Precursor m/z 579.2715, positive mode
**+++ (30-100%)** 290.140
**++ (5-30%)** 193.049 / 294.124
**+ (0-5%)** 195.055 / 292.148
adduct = [2M+H]+
formula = C16H19NO4
smiles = C1CCC2(C1)CN(C(=O)c1ccc(C(=O)O)cc1)CCO2
instrument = Bruker timsTOF Pro 2
collision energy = 40 eV
ccs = 239.5
